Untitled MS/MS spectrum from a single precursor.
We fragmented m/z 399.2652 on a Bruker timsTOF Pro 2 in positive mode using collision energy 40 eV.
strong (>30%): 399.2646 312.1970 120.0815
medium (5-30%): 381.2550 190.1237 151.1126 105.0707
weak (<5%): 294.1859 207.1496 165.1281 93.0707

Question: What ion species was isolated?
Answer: [M+H]+
Question: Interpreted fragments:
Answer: 312.1970 C20H26NO2+, 151.1126 C10H15O+, 120.0815 C8H10N+
Question: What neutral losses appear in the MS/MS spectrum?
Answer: C4H9NO (morpholine) to 312.1970
Question: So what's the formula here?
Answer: C24H34N2O3
Question: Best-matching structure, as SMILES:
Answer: O=C(CC12CC3CC(CC(O)(C3)C1)C2)NCc1ccccc1CN1CCOCC1
